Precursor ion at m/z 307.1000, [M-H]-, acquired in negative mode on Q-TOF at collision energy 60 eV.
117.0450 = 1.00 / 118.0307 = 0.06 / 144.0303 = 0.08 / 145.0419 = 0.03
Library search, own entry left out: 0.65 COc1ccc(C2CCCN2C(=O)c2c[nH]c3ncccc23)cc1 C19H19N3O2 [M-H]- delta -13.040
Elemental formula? C17H13FN4O
Q: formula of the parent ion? C17H12FN4O-
Top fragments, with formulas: 117.0450 C7H5N2-
Structure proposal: c1cc(C#N)ccc1NCc1nc(-c2ccc(C)c(F)c2)no1
